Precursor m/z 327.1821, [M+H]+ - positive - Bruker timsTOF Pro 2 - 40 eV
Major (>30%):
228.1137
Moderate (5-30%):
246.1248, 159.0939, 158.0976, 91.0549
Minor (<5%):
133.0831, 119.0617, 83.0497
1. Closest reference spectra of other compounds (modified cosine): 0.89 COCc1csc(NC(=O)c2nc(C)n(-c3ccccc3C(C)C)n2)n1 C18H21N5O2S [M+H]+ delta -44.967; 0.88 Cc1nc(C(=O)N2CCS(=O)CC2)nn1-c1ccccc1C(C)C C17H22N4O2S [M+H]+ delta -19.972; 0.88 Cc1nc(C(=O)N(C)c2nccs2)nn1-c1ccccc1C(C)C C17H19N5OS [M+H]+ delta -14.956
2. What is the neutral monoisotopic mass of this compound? 326.1743
3. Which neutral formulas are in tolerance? C18H22N4O2 (+1.7 ppm), C12H24F2N4O4 (-5.3 ppm), C15H28F2O3S (+6.4 ppm), C12H27ClN4O4 (+8.4 ppm), C16H21F3N4 (+9.2 ppm); 34 CHNOPSFCl formulas within 10 ppm
4. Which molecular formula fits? C18H22N4O2
5. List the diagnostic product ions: 91.0549 = benzyl/tropylium
6. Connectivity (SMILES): Cc1nc(C(=O)NC2C3COCC32)nn1-c1ccccc1C(C)C
